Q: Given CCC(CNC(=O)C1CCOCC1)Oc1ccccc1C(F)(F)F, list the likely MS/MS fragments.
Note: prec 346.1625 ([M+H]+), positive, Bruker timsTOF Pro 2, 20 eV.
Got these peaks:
184.1341;100 C10H18NO2+
194.0983;69
346.1631;34 C17H23F3NO3+
326.1570;12 C17H22F2NO3+
234.1109;10 C11H15F3NO+
85.0658;8 C5H9O+
113.0603;8 C6H9O2+
72.0819;6 C4H10N+
130.0871;5 C6H12NO2+
